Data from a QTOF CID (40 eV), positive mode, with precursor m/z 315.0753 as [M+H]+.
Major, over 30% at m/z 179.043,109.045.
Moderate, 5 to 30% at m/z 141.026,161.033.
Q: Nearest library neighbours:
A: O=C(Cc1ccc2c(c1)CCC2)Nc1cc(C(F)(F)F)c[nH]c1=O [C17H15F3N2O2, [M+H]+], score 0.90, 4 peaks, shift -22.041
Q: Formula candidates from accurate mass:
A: C9H16FN2O7P (+0.3 ppm), C14H10F4N2O2 (+0.6 ppm), C19H13ClF2 (+2.0 ppm), C17H9F3N2O (+4.2 ppm); 74 CHNOPSFCl formulas within 10 ppm
Q: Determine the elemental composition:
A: C14H10F4N2O2
Q: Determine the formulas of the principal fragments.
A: 179.043 C6H6F3N2O+, 161.033 C6H4F3N2+, 141.026 C6H3F2N2+, 109.045 C7H6F+
Q: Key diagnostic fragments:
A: 109.045 = fluorobenzyl
Q: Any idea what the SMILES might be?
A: O=C(Cc1ccc(F)cc1)Nc1cc(C(F)(F)F)c[nH]c1=O
